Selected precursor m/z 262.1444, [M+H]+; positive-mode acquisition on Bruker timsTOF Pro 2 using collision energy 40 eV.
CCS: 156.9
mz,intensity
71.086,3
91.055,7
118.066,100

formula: C15H19NO3
smiles: CC(C)C(C)C(=O)N1CC(C(=O)O)c2ccccc21
name: 1-(2,3-dimethylbutanoyl)-2,3-dihydro-1H-indole-3-carboxylic acid
